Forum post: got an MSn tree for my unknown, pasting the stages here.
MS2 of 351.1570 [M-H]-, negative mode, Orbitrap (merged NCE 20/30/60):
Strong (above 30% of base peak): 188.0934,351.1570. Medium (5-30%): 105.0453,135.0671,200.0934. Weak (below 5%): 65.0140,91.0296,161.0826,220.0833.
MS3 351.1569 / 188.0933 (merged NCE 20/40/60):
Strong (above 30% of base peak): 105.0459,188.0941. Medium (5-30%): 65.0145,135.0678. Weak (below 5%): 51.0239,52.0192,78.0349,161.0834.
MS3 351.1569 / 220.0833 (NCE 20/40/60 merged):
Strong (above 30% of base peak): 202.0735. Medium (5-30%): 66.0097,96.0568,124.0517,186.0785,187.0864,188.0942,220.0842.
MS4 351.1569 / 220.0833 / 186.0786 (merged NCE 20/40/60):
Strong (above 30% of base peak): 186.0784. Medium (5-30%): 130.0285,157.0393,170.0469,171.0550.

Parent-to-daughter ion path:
C18H19N6O2-, minus C9H9NO2 gives C9H10N5-
Formula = C18H20N6O2
Smiles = CCc1nc(C2CN(C(=O)c3ccc(OC)cc3)Cc3cn[nH]c32)n[nH]1
